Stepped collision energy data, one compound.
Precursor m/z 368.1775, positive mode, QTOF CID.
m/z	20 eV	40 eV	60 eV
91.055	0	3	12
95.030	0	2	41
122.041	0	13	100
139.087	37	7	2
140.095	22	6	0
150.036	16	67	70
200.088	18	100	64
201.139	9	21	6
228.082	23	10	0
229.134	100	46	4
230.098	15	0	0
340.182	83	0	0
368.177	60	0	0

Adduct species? [M+H-NH3]+
Identify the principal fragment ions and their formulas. 140.095 C7H12N2O+; 139.087 C7H11N2O+; 91.055 C7H7+
Empirical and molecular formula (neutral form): C21H28N4OS
Which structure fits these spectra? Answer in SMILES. CC(C(=O)NC1CCCC1)N1CCC(c2nc(-c3ccncc3)cs2)CC1
